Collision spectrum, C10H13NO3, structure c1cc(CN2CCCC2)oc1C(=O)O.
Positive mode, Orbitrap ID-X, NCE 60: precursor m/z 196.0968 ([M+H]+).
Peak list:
**>30%** 79.017 [C5H3O+] 97.028 [C5H5O2+]
**5-30%** 51.023 [C4H3+] 53.038 [C4H5+] 69.033 [C4H5O+] 81.033 [C5H5O+] 125.023 [C6H5O3+]
**<5%** 70.065 [C4H8N+] 72.080 [C4H10N+] 86.003
